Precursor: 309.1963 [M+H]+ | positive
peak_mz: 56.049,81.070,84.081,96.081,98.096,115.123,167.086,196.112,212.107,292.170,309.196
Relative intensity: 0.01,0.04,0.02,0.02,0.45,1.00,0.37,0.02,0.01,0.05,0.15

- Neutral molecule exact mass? 308.1889
- Which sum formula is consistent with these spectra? C20H24N2O
- Exercise: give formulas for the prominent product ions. 167.086 C13H11+; 115.123 C6H15N2+; 98.096 C6H12N+
- Best-matching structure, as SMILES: CC1CC(CN)CN1C(=O)Cc1ccc(-c2ccccc2)cc1
- Which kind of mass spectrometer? Orbitrap ID-X
- Which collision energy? NCE 30%
